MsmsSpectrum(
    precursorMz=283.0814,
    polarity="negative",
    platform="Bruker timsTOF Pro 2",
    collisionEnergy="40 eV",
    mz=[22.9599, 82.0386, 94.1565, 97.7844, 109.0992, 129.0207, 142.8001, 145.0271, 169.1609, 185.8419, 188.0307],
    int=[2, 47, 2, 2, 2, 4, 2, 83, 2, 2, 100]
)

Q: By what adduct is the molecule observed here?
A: [M-H]-
Q: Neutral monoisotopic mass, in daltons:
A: 284.0885
Q: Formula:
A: C12H11F3N4O
Q: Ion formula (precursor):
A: C12H10F3N4O-
Q: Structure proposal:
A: Cc1nc(CNC(=O)c2ccc(C(F)(F)F)cc2)n[nH]1
